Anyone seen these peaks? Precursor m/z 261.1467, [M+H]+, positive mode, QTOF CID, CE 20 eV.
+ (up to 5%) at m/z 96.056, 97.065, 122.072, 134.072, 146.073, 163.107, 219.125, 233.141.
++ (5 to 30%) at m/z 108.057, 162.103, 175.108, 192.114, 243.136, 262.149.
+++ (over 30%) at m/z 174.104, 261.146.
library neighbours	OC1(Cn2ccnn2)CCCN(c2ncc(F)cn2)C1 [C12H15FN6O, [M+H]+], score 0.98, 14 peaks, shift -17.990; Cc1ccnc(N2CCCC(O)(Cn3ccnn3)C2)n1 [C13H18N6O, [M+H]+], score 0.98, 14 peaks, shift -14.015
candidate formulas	C14H19F3O (+2.4 ppm), C12H16N6O (+3.3 ppm), C6H18F2N6O3 (-5.5 ppm), C17H18F2 (+6.8 ppm), C16H20O3 (-7.0 ppm); 14 CHNOPSFCl formulas within 10 ppm
formula	C12H16N6O
name	1-(pyrimidin-2-yl)-3-[(1H-1,2,3-triazol-1-yl)methyl]piperidin-3-ol
smiles	n1cccnc1N1CCCC(O)(Cn2ccnn2)C1
